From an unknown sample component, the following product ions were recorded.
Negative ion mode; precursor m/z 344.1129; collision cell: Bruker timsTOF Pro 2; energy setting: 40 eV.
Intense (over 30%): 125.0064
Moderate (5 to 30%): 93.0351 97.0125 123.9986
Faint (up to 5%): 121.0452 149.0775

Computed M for [M-H]-: 344.1129 + 1.0073 = 345.1202
Mass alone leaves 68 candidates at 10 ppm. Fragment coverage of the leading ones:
C19H20FNO2S +0.9 ppm, 100%
C12H20FN7S2 -1.1 ppm, 100%
C11H16FN7O5 +1.4 ppm, 100%
Coverage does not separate C19H20FNO2S from C12H20FN7S2; the formula is C19H20FNO2S (+0.9 ppm, RDBE 10).
Peak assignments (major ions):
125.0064 C6H5OS-, loss of C13H14FNO
123.9986 C6H4OS-, loss of C13H15FNO
93.0351 C6H5O-, loss of C13H14FNOS
Substructures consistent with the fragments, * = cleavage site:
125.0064 *S(=O)c1ccccc1
123.9986 *S(=O)c1ccccc1
The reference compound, O=C(NCCS(=O)c1ccccc1)C1(c2cccc(F)c2)CCC1, has the formula C19H20FNO2S.
